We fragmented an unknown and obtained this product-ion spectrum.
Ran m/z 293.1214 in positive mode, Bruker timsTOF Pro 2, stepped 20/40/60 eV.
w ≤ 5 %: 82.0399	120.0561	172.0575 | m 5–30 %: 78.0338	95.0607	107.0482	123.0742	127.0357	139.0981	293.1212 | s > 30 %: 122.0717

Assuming [M+H]+, what neutral mass results? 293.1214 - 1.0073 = 292.1141 Da.
Formula: C14H14F2N4O, +1.9 ppm, RDBE 9 (one of 30 candidates at 10 ppm).
Consistent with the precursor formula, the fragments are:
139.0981 C6H11N4+, loss of C8H4F2O
127.0357 C7H5F2+, loss of C7H10N4O
122.0717 C6H8N3+, loss of C8H7F2NO
82.0399 C3H4N3+, loss of C11H11F2NO
78.0338 C5H4N+, loss of C9H11F2N3O
It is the C14H14F2N4O compound drawn as O=C(Cc1cccc(F)c1F)NC1(c2nnc[nH]2)CCC1.
